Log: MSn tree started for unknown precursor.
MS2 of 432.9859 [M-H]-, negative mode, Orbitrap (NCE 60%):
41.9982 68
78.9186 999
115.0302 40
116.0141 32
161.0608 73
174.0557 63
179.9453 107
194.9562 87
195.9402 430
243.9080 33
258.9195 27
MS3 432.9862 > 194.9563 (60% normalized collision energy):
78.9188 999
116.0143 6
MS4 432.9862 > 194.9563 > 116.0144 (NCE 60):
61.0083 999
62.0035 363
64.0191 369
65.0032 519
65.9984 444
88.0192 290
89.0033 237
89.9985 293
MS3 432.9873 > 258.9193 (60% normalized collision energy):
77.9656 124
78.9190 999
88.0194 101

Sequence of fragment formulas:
C18H14BrN2O4S- -(C11H10O2)-> C7H4BrN2O2S-
{"formula": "C18H15BrN2O4S", "smiles": "C1(C(=O)NS(=O)(=O)c2cc(Br)cc(C#N)c2)(c2cccc(OC)c2)CC1"}
